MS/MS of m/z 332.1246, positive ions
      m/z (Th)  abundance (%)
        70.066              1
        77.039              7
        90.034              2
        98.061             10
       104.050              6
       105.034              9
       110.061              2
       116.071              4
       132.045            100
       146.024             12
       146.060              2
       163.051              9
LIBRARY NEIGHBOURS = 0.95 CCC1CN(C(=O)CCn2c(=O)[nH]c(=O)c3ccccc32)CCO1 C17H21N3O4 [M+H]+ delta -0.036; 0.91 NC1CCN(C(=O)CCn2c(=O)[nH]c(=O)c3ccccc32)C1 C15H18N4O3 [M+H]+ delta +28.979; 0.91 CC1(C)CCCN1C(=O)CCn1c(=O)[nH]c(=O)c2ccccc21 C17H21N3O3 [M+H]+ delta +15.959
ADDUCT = [M+H]+
CANDIDATE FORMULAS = C9H23ClN5O4P (-0.9 ppm), C16H17N3O5 (+1.5 ppm), C9H20ClF2N7S (+4.8 ppm); 57 CHNOPSFCl formulas within 10 ppm
FORMULA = C16H17N3O5
DIAGNOSTIC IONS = 77.039 = phenyl
SMILES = O=C(O)C1CCN(C(=O)CCn2c(=O)[nH]c(=O)c3ccccc32)C1
INSTRUMENT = Bruker timsTOF Pro 2
COLLISION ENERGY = 60 eV
CCS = 175.7
